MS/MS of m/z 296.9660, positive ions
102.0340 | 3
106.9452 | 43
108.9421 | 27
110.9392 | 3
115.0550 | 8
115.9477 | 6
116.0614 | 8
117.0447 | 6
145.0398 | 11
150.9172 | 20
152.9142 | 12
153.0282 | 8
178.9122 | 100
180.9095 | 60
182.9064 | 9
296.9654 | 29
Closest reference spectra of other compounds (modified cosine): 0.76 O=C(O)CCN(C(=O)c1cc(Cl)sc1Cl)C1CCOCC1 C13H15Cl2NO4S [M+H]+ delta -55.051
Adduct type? [M+H]+
Which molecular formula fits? C12H6Cl2N2OS
Assigned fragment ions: 178.9122 C5HCl2OS+; 150.9172 C4HCl2S+; 145.0398 C8H5N2O+
Loss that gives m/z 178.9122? C7H6N2
Report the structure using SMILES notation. N#Cc1cccc(NC(=O)c2cc(Cl)sc2Cl)c1
MS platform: Bruker timsTOF Pro 2
CE: stepped 20/40/60 eV
Collision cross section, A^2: 165.9
